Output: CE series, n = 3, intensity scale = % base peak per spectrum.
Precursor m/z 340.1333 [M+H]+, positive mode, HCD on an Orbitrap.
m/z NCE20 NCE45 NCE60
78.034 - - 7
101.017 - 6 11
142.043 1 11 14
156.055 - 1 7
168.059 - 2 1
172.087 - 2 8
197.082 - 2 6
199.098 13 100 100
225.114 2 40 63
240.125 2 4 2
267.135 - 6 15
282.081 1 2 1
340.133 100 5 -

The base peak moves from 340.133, C16H18N7S+, at the lowest energy to 199.098, C11H11N4+, at the highest.
FORMULA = C16H17N7S
SMILES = Cc1nsc(N2CCN(c3ccc(-c4cccnc4)nn3)CC2)n1
